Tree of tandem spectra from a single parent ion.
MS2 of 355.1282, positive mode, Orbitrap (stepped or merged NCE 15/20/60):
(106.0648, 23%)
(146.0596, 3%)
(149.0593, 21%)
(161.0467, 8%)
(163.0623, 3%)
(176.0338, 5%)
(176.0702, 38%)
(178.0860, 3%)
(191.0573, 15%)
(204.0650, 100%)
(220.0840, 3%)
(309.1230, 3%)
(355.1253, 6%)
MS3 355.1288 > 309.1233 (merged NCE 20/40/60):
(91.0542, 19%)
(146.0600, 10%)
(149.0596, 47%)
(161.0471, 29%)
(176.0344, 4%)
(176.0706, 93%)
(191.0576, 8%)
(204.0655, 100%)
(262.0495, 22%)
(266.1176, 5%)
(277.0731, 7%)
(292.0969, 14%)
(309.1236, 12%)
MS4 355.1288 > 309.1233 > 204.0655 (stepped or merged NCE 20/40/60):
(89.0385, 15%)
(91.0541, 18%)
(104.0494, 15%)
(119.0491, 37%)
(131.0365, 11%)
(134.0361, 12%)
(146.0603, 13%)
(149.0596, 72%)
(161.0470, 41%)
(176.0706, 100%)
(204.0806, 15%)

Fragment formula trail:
C19H19N2O5+ -(CH2O2)-> C18H17N2O3+ -(C7H7N)-> C11H10NO3+
Adduct	[M+H]+
Formula	C19H18N2O5
Class	Amino acids, peptides, and analogues
Smiles	COc1ccc(OC)c2[nH]c(C(=O)NC(C(=O)O)c3ccccc3)cc12
